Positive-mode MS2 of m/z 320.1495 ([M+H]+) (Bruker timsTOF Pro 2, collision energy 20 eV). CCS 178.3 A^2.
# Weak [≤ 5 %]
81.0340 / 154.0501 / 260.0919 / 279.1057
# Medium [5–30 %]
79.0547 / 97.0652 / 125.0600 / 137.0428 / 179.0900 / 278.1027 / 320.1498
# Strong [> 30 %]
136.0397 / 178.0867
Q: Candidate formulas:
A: C17H21NO5 (+0.8 ppm), C12H24F3NO3S (-2.1 ppm), C18H22FNOS (+5.0 ppm), C15H26FNOS2 (-5.5 ppm), C13H22F5NS (+9.1 ppm); 37 CHNOPSFCl formulas within 10 ppm
Q: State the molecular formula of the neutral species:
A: C17H21NO5
Q: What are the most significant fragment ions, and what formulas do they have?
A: 278.1027 C14H16NO5+, 260.0919 C14H14NO4+, 178.0867 C10H12NO2+, 136.0397 C7H6NO2+, 125.0600 C7H9O2+, 97.0652 C6H9O+, 81.0340 C5H5O+, 79.0547 C6H7+
Q: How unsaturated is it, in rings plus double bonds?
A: 8
Q: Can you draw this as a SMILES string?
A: C1CC2CC(C(=O)Nc3cc(C(=O)O)ccc3OC(C)C)C1O2
